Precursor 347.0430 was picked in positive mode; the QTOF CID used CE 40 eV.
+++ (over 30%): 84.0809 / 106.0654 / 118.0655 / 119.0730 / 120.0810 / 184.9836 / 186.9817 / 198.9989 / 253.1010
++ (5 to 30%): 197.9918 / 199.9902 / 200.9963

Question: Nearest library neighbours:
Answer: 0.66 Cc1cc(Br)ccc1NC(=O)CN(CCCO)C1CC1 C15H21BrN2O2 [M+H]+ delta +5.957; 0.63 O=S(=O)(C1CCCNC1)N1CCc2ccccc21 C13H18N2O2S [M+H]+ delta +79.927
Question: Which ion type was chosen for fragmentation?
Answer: [M+H]+
Question: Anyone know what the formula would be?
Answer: C13H19BrN2O2S
Question: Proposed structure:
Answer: CN(C)c1ccc(Br)c(S(=O)(=O)N2CCCCC2)c1
Question: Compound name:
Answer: 4-bromo-N,N-dimethyl-3-(piperidine-1-sulfonyl)aniline
